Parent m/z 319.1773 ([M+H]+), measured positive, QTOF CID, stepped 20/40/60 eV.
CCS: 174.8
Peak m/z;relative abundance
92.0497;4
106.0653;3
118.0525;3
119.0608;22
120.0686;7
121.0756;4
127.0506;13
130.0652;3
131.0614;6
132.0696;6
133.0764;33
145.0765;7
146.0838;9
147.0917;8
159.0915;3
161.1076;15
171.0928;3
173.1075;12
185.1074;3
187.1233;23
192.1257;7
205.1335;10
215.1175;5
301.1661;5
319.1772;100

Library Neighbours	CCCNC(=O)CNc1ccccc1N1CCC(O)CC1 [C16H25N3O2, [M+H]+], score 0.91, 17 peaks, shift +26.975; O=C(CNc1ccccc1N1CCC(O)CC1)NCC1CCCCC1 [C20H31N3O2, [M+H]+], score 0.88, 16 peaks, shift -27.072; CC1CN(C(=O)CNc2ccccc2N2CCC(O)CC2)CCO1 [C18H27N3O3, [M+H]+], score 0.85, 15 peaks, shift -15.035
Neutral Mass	318.1692
Candidate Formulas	C13H23FN4O4 (-1.0 ppm), C16H22N4O3 (+2.6 ppm), C10H24F2N4O5 (-4.6 ppm), C15H26O7 (+6.8 ppm); 23 CHNOPSFCl formulas within 10 ppm
Formula	C16H22N4O3
Fragments	187.1233 C12H15N2+, 133.0764 C8H9N2+, 119.0608 C7H7N2+
Smiles	O=C(CNc1ccccc1N1CCC(O)CC1)N1CCNC1=O
